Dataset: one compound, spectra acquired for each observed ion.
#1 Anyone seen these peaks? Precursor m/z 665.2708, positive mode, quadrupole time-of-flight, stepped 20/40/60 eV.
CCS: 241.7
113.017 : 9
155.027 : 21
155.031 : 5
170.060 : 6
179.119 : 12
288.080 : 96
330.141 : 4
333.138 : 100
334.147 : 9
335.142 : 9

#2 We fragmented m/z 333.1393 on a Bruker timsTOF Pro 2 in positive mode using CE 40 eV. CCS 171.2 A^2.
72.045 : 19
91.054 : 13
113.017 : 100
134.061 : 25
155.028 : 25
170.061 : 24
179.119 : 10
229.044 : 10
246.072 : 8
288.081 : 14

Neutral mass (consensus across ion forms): 332.1318 from 665.2708 as [2M+H]+, 332.1320 from 333.1393 as [M+H]+
formula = C16H20N4O2S
fragments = from the [M+H]+ precursor, 288.081 C14H14N3O2S+, 155.028 C6H7N2OS+, 134.061 C8H8NO+, 113.017 C4H5N2S+, 72.045 C3H6NO+
smiles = CC(=O)Nc1nc(CNc2ccc(C(=O)N(C)C)c(C)c2)cs1
